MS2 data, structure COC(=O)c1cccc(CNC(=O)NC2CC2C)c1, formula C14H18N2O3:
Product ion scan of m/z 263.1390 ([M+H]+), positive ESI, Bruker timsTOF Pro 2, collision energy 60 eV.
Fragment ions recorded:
mz,intensity,formula
65.038,11,
77.037,12,C6H5+
78.045,7,C6H6+
89.038,39,C7H5+
90.048,13,C7H6+
91.054,100,C7H7+
115.055,9,C9H7+
119.049,12,C8H7O+
